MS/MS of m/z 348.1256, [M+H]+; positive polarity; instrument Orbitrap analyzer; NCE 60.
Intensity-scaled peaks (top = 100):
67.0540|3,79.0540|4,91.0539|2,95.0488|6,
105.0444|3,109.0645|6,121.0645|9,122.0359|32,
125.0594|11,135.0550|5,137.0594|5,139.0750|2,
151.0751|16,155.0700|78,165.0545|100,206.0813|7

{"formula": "C18H21NO4S", "smiles": "COc1cc(OC)cc(C(=O)N2CCC(Oc3ccsc3)CC2)c1"}
